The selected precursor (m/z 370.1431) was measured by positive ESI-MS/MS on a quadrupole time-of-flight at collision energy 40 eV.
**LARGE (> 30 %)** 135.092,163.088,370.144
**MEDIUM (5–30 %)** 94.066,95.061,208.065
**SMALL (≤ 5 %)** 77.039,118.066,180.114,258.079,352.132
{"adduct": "[M+H]+", "neutral_mass": "369.1356", "precursor_ion": "C19H21ClN5O+", "fragments": "352.132 C19H19ClN5+; 208.065 C10H11ClN3+; 135.092 C8H11N2+; 95.061 C5H7N2+; 94.066 C6H8N+", "neutral_losses": "H2O (water) to 352.132", "formula": "C19H20ClN5O", "rdbe": "12", "groups": "amide; benzene ring; imidazole; pyrazole; aryl chloride", "smiles": "Cc1[nH]nc(NC(=O)C2CCn3c(cnc3C)C2)c1-c1ccc(Cl)cc1"}
